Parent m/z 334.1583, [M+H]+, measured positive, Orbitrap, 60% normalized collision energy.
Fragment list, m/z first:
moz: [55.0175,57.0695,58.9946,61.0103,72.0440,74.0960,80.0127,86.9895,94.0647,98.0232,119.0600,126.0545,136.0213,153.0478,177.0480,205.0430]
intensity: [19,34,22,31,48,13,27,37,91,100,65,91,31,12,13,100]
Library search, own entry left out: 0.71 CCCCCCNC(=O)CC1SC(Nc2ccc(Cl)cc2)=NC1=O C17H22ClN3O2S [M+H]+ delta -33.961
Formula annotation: C17H23N3O2S
Which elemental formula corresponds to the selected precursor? C17H24N3O2S+
Main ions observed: 205.0430 C10H9N2OS+, 98.0232 C4H4NO2+, 94.0647 C6H8N+
Can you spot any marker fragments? 57.0695 = butyl cation
Compute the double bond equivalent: 8
In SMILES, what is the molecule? CCCCN1C(=O)C(CC(=O)NCC)SC1=Nc1ccccc1
